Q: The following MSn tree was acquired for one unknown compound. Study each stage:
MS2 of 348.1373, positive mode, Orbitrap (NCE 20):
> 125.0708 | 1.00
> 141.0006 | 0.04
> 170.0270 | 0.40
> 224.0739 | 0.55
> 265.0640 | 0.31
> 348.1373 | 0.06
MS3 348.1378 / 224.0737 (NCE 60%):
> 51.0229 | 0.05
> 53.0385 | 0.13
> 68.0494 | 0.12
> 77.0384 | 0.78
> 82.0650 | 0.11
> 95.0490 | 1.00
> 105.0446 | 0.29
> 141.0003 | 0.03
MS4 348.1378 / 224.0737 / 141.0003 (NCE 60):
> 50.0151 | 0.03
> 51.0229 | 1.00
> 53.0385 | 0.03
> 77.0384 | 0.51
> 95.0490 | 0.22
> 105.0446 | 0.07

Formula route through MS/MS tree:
C17H22N3O3S+, minus C6H8N2O gives C11H14NO2S+, minus C5H9N gives C6H5O2S+
Question: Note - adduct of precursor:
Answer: [M+H]+
Question: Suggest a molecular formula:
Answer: C17H21N3O3S
Question: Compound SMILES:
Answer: Cc1cc(OC2CCN(S(=O)(=O)c3ccccc3)CC2)nc(C)n1
